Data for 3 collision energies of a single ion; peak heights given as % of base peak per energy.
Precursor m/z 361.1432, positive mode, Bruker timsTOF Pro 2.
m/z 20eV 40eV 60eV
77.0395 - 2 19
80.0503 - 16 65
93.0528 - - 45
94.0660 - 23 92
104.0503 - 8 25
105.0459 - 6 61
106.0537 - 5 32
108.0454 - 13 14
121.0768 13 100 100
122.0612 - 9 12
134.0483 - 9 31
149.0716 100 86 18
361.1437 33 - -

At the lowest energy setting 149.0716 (C8H9N2O+) is the base peak; at the highest, 121.0768 (C7H9N2+) is.
- By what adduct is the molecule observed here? [M+H]+
- Interpreted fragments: 149.0716 C8H9N2O+, 121.0768 C7H9N2+, 104.0503 C7H6N+, 94.0660 C6H8N+, 80.0503 C5H6N+, 77.0395 C6H5+
- Based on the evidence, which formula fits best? C18H21ClN4O2
- Propose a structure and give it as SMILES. Cn1cc(C2CC2C(=O)Nc2cccc(Cl)c2N2CCOCC2)cn1
